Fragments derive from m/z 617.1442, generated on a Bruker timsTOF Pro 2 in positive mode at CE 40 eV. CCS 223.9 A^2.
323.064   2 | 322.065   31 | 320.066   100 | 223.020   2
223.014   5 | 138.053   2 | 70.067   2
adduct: [2M+Na]+
formula: C14H16ClNO4
smiles: COc1ccc(CC(=O)N(CC(=O)O)C2CC2)c(Cl)c1
name: 2-[2-(2-chloro-4-methoxyphenyl)-N-cyclopropylacetamido]acetic acid
